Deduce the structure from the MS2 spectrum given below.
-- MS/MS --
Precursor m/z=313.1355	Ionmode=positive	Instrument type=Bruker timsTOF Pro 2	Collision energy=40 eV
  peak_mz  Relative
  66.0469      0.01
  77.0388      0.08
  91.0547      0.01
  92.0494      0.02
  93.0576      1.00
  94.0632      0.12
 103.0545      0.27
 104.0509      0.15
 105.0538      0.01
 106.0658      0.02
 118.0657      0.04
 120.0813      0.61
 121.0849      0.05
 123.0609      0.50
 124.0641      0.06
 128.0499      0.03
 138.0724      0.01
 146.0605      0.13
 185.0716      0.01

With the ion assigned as [M+H]+, the free molecule has mass 313.1355 - 1.0073 = 312.1282.
Accurate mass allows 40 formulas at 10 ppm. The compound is C18H17FN2O2 (+2.6 ppm, 11 rings plus double bonds).
Interpreting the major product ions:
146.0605 C9H8NO+, loss of C9H10FNO
123.0609 C8H8F+, loss of C10H10N2O2
120.0813 C8H10N+, loss of C10H8FNO2
103.0545 C8H7+, loss of C10H11FN2O2
93.0576 C6H7N+, loss of C12H11FNO2
Annotation: O=C1CC(Nc2ccccc2)C(=O)N1CCc1ccccc1F, C18H17FN2O2
